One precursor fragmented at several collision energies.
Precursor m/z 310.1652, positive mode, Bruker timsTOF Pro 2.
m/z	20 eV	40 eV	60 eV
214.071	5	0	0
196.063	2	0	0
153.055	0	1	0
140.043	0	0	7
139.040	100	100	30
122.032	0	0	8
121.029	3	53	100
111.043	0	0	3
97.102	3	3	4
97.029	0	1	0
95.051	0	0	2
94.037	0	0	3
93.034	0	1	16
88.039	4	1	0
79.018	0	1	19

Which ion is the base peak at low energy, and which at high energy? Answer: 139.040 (C7H7O3+) and 121.029 (C7H5O2+), respectively.
1. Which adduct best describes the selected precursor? [M+H]+
2. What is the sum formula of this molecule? C16H23NO5
3. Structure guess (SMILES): N(Cc1cc(C(=O)O)c(C)o1)C(=O)COC1CCCC(C)C1
